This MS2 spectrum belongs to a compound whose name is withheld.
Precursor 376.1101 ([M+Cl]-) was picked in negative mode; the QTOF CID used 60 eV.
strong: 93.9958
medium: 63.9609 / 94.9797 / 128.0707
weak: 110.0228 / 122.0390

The [M+Cl]- assignment implies a neutral mass of 376.1101 - 34.9694 = 341.1407 Da.
55 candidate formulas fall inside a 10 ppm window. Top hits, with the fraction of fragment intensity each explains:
C15H23N3O4S -0.7 ppm, 100%
C14H26F2NO2PS +5.0 ppm, 100%
C13H22F3N3O2S +6.5 ppm, 100%
Tie-break: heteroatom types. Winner C15H23N3O4S (-0.7 ppm, RDBE 6); runner-up C13H22F3N3O2S needs more element kinds.
Diagnostic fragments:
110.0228 C5H4NO2-, loss of C10H19ClN2O2S
93.9958 CH4NO2S-, loss of C14H19ClN2O2
63.9609 O2S-, loss of C15H23ClN3O2
Parts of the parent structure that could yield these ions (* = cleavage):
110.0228 *NC(=O)c1ccc(*)o1
93.9958 *NS(C)(=O)=O
Answer: C15H23N3O4S, CS(=O)(=O)NCc1ccc(C(=O)NC2CC2C2CCNCC2)o1
